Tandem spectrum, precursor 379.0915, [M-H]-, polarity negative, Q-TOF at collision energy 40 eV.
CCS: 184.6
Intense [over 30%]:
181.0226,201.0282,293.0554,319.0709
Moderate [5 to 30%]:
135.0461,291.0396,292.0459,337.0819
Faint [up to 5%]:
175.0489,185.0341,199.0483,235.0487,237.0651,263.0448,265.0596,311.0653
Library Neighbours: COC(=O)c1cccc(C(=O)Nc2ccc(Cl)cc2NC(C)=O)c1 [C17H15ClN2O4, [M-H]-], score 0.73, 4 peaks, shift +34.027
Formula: C18H15F3N2O4
Precursor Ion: C18H14F3N2O4-
Fragments: 337.0819 C16H12F3N2O3-; 319.0709 C16H10F3N2O2-; 293.0554 C14H8F3N2O2-; 291.0396 C14H6F3N2O2-; 263.0448 C13H6F3N2O-; 201.0282 C8H4F3N2O-
Neutral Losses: C2H2O (ketene) to 337.0819
Smiles: CC(=O)Nc1ccc(C(F)(F)F)cc1NC(=O)c1cccc2c1OCCO2
